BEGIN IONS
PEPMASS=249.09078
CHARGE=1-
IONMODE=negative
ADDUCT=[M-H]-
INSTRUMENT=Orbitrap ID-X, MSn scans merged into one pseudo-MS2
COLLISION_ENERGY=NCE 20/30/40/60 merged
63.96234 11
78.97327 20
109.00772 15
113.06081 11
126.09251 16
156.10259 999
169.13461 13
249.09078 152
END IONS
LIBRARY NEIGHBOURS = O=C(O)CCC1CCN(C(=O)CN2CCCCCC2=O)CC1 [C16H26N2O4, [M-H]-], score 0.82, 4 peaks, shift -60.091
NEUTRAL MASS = 250.0987
FORMULA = C9H18N2O4S
SMILES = CNS(=O)(=O)N1CCC(C(=O)O)(C(C)C)C1
